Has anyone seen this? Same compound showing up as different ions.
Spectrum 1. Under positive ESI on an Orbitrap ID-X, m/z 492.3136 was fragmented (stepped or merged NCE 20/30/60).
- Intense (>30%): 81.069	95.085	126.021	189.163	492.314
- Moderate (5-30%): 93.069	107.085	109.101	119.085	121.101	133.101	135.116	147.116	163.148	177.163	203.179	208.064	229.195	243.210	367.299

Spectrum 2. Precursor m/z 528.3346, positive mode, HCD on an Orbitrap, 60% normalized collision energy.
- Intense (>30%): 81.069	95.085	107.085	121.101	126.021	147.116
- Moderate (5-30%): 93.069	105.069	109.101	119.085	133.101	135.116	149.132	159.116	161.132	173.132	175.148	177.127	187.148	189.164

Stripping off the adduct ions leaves 527.3275 from 492.3136 as [M+H-2H2O]+; 527.3273 from 528.3346 as [M+H]+.
Top-ranked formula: C28H49NO6S
Assign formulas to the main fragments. from the [M+H]+ precursor, 147.116 C11H15+; 126.021 C2H8NO3S+; 121.101 C9H13+; 95.085 C7H11+; 81.069 C6H9+
Connectivity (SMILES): CCC1C(O)C2C3CCC(C(C)CCC(=O)NCCS(=O)(=O)O)C3(C)CCC2C2(C)CCC(O)CC12
What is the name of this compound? Tauro-Obeticholic acid
